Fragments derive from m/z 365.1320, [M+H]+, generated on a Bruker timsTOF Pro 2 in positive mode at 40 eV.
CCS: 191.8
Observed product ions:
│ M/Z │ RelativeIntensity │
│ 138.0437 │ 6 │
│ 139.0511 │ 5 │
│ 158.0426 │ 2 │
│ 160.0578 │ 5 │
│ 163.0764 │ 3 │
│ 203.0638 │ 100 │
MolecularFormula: C18H18F2N2O4
Give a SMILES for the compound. c1c(OC)ccc2c1C(NC(=O)c1cncc(OCC(F)F)c1)CCO2
